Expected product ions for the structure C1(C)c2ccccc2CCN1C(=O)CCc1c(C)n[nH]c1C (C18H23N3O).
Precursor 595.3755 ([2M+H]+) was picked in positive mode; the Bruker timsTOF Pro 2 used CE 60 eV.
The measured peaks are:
strong (>30%): 298.192 [C18H24N3O+]
medium (5-30%): 109.078 [C6H9N2+] 131.085 [C10H11+] 148.114 [C10H14N+] 151.085
CCS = 242.3
